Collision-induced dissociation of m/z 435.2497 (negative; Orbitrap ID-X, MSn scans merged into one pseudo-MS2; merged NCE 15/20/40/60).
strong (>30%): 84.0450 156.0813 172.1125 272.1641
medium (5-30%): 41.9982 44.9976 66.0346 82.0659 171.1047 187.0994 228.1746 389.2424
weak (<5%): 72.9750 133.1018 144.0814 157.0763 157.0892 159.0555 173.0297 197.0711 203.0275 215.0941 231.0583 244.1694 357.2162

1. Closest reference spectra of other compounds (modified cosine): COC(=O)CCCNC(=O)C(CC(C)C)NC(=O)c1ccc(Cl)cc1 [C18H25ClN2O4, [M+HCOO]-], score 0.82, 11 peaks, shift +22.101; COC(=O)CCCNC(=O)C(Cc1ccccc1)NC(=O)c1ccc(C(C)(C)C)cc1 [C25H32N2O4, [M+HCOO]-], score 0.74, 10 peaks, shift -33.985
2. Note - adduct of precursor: [M+HCOO]-
3. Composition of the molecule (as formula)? C22H34N2O4
4. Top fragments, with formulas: 272.1641 C17H22NO2-, 172.1125 C12H14N-, 156.0813 C11H10N-, 84.0450 C4H6NO-, 82.0659 C5H8N-
5. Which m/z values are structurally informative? 41.9982 = cyanate
6. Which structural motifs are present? ester, amide, methoxy, benzene ring
7. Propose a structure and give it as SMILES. COC(=O)CCCNC(=O)C(CC(C)C)NC(=O)c1ccc(C(C)(C)C)cc1
